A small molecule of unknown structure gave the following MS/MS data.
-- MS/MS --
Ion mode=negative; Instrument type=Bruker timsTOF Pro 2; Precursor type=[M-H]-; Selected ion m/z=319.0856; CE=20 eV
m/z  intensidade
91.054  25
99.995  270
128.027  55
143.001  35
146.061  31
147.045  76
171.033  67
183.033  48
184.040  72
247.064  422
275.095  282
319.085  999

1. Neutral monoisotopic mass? 320.0928
2. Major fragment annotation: 275.095 C15H16ClN2O-; 247.064 C13H12ClN2O-; 183.033 C8H8ClN2O-; 171.033 C7H8ClN2O-; 147.045 C9H7O2-; 143.001 C5H4ClN2O-; 128.027 C6H7ClN-; 99.995 C4H3ClN-
3. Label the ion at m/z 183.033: C8H8ClN2O-
4. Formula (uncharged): C16H17ClN2O3
5. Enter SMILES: c1c(Cl)cc(C(=O)NC(Cc2ccccc2)C(=O)O)n1CC
